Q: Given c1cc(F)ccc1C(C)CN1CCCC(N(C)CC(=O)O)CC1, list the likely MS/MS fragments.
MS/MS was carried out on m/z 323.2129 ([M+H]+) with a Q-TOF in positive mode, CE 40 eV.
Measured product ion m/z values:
98.0968 8 C6H12N+
109.0453 100 C7H6F+
137.0765 24 C9H10F+
142.0866 11 C7H12NO2+
180.1193 6 C11H15FN+
206.1343 7 C13H17FN+
234.1659 20 C15H21FN+
